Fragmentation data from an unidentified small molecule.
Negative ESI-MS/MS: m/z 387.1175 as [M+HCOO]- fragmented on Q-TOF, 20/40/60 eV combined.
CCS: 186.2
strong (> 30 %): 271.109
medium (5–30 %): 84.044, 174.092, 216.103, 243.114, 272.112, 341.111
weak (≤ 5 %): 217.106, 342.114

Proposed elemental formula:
C16H17F3N2O3
Name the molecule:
1-({4-[3-hydroxy-3-(trifluoromethyl)azetidine-1-carbonyl]phenyl}methyl)pyrrolidin-2-one
Identify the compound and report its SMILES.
O=C1CCCN1Cc1ccc(C(=O)N2CC(O)(C(F)(F)F)C2)cc1
